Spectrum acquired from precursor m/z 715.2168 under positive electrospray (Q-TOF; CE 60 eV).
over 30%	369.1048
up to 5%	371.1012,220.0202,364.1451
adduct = [2M+Na]+
neutral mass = 346.1151
formula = C18H19FN2O2S
smiles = Cc1ccc(NC(=O)CSCC(=O)N(C)c2ccccc2F)cc1
